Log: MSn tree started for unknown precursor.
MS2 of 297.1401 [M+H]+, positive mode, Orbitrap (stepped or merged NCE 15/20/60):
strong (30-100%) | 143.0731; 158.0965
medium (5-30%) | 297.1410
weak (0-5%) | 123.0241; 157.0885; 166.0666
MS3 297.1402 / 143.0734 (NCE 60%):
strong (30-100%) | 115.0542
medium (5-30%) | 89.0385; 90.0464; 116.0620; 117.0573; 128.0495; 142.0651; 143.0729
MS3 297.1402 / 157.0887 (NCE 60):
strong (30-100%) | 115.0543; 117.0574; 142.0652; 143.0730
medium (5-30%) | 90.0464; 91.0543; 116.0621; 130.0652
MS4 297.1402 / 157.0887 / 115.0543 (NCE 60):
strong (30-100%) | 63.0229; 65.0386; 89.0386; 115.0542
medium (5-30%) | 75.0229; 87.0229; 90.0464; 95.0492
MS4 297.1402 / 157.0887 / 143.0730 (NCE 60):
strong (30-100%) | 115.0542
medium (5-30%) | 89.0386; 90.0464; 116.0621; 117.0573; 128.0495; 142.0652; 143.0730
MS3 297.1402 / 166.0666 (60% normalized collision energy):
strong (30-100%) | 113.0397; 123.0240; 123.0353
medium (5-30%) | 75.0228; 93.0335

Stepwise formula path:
C18H18FN2O+, minus C8H9FNO gives C10H9N+
C18H18FN2O+, minus C7H7FNO gives C11H11N+, minus C2H4N gives C9H7+
C18H18FN2O+, minus C7H7FNO gives C11H11N+, minus CH2 gives C10H9N+
C18H18FN2O+, minus C9H9N gives C9H9FNO+
Q: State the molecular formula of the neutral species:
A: C18H17FN2O
Q: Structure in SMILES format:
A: Cc1[nH]c2ccccc2c1CCNC(=O)c1ccccc1F
